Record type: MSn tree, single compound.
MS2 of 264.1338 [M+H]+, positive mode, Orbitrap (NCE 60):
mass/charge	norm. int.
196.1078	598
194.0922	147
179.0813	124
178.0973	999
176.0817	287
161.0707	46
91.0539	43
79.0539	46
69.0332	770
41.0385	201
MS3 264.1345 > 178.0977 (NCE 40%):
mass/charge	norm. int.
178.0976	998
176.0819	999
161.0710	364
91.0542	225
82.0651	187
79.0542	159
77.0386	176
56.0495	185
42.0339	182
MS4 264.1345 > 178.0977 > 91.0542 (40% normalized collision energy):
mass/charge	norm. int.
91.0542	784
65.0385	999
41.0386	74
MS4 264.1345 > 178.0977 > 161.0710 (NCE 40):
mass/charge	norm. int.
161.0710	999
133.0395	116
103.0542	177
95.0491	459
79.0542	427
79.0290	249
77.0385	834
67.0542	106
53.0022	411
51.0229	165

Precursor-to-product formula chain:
C13H18N3O3+ -(C4H6O2)-> C9H12N3O+ -(H3N)-> C9H9N2O+
{"formula": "C13H17N3O3", "smiles": "O=C(O)c1cc(C2CCN(C(=O)C3CC3)CC2)[nH]n1"}
